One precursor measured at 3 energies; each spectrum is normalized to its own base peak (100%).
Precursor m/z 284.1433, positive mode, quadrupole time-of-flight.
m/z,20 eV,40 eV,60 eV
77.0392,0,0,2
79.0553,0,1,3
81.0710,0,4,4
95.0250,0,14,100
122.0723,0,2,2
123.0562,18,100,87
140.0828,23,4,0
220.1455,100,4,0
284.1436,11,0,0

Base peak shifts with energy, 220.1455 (C12H18N3O+) first, then 95.0250 (C4H3N2O+) at the top of the ramp.
- Which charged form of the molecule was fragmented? [M+H]+
- Annotate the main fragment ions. 220.1455 C12H18N3O+; 140.0828 C6H10N3O+; 123.0562 C6H7N2O+; 95.0250 C4H3N2O+
- Neutral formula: C13H21N3O2S
- Any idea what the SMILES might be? CCn1ccc(C(=O)NC2CCCC(S(C)=O)C2)n1
